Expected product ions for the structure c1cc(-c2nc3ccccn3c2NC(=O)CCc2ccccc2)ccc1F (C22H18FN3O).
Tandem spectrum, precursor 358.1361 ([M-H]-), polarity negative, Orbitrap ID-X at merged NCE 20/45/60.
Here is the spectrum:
225.0701:35 226.0777:223 358.1356:999
